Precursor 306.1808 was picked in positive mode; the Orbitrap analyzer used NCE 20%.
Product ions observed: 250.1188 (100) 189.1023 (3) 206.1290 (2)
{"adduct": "[M+H]+", "neutral_mass": "305.1739", "candidate_formulas": "C14H25F2N3S (-0.7 ppm), C16H23N3O3 (-1.4 ppm), C10H24N7O2P (+2.0 ppm), C9H23N9OS (-3.6 ppm), C9H20FN9O2 (+3.7 ppm); 8 CHNOPSFCl formulas within 5 ppm", "formula": "C16H23N3O3", "smiles": "n1c2c(cc(=O)n1CC1CN(C(=O)OC(C)(C)C)C1)CCC2"}
